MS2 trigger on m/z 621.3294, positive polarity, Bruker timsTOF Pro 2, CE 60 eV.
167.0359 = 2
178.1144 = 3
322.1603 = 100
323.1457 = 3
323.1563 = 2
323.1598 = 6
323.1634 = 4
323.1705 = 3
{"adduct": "[2M+Na]+", "formula": "C16H23F2NO2", "smiles": "CCC(CC)(CCO)CNC(=O)c1cc(C)c(F)cc1F"}
